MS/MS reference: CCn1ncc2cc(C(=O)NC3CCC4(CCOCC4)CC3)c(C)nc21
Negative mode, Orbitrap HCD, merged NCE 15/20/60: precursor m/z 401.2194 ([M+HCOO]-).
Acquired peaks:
>30%	44.9977
5-30%	132.0561, 160.0874, 355.2137
